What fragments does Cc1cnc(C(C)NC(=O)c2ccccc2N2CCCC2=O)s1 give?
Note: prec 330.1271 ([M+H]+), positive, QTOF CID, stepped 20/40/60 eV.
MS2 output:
strong (>30%): 160.0762 [C10H10NO+] 188.0714 [C11H10NO2+]
medium (5-30%): 117.0578 [C8H7N+] 132.0812 [C9H10N+]
weak (<5%): 115.0545 [C9H7+] 130.0656 [C9H8N+] 132.0449 [C8H6NO+] 142.0657 [C10H8N+] 187.0870 [C11H11N2O+]
Ion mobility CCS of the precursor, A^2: 172.0
